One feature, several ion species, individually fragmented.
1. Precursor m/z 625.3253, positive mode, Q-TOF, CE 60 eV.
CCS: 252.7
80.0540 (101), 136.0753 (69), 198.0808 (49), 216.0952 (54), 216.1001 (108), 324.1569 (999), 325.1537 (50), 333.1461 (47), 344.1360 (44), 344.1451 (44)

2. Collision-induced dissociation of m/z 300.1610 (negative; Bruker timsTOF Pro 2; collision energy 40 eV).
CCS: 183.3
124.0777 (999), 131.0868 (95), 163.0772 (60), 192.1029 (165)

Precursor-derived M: 301.1680 from 625.3253 as [2M+Na]+; 301.1683 from 300.1610 as [M-H]-.
Question: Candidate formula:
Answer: C18H23NO3
Question: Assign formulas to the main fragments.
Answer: from the [2M+Na]+ precursor, 324.1569 C18H23NNaO3+, 216.1001 C11H15NNaO2+, 136.0753 C8H10NO+
Question: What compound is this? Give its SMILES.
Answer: C(CNC(=O)CC1C=CCC1)(Cc1cccc(C)c1)C(=O)O
Question: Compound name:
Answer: 3-[2-(cyclopent-2-en-1-yl)acetamido]-2-[(3-methylphenyl)methyl]propanoic acid
